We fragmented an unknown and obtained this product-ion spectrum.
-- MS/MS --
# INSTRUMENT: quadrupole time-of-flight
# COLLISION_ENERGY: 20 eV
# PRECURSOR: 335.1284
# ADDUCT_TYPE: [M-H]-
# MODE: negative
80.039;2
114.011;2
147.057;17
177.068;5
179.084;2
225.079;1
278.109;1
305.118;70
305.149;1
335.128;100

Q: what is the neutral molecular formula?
C16H21ClN4O2
Substructures:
amide, pyrazole, aryl chloride
Canonical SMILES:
CN(Cc1cc(Cl)cn1C)C(=O)C1CCCOC1c1ccn[nH]1
Compound:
(2R,3R)-N-[(4-chloro-1-methyl-1H-pyrrol-2-yl)methyl]-N-methyl-2-(1H-pyrazol-5-yl)oxane-3-carboxamide
